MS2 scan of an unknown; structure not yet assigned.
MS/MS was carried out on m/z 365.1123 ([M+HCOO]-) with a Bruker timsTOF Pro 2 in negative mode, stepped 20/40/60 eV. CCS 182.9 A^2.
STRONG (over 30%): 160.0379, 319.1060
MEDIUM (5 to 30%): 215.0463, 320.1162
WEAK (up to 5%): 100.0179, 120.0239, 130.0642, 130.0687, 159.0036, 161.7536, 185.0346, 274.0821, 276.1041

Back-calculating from [M+HCOO]-, 365.1123 - 44.9982 yields a neutral mass of 320.1141 Da.
58 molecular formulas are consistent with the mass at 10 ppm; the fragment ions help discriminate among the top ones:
C17H15F3N2O +1.4 ppm, 99%
C12H13FN8O2 -1.4 ppm, 99%
C15H20N4S2 +3.6 ppm, 99%
C10H12F4N8 +6.2 ppm, 98%
Candidates C17H15F3N2O and C15H20N4S2 share identical fragment coverage; final call C17H15F3N2O (+1.4 ppm, RDBE 10).
Taking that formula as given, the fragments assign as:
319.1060 C17H14F3N2O-, loss of formic acid from the adduct (CH2O2)
160.0379 C7H5F3N-, loss of C11H11NO3
The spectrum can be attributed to N-[3-(trifluoromethyl)phenyl]-1,2,3,4-tetrahydroisoquinoline-3-carboxamide, C17H15F3N2O, O=C(Nc1cccc(C(F)(F)F)c1)C1Cc2ccccc2CN1.
